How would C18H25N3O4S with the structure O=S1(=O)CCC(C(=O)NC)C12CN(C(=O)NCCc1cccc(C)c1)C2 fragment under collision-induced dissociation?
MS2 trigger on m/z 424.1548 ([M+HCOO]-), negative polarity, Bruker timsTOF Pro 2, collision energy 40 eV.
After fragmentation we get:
peaks = {63.963: (2, "O2S-"), 64.970: (2, "HO2S-"), 90.986: (5, "C2H3O2S-"), 96.082: (6, "C6H10N-"), 124.076: (2, "C7H10NO-"), 125.072: (10, "C6H9N2O-"), 128.017: (7, "C5H6NOS-"), 136.077: (5, "C8H10NO-"), 151.087: (7, "C8H11N2O-"), 153.103: (13, "C8H13N2O-"), 160.044: (12, "C6H10NO2S-"), 200.039: (3, "C8H10NO3S-"), 217.065: (100, "C8H13N2O3S-")}
